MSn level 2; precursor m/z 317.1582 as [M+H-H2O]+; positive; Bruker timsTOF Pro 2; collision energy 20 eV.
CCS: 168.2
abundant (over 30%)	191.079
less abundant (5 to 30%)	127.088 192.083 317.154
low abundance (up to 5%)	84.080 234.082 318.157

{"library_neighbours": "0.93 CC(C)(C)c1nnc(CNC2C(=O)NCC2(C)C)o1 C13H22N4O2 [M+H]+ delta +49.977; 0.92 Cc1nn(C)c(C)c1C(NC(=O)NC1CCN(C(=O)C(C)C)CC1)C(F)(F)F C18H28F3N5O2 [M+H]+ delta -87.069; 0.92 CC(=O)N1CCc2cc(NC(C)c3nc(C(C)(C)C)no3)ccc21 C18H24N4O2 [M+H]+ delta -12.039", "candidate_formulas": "C16H27FO4S (+0.2 ppm), C14H21F3N4O2 (-0.5 ppm), C19H24ClFN2 (+0.8 ppm), C14H24F2N4OS (-7.2 ppm); 37 CHNOPSFCl formulas within 10 ppm", "formula": "C14H21F3N4O2", "fragments": "191.079 C8H10F3N2+; 127.088 C6H11N2O+", "smiles": "Cc1nn(C)c(C)c1C(NC(=O)NCC1(CO)CC1)C(F)(F)F", "name": "3-{[1-(hydroxymethyl)cyclopropyl]methyl}-1-[2,2,2-trifluoro-1-(1,3,5-trimethyl-1H-pyrazol-4-yl)ethyl]urea"}
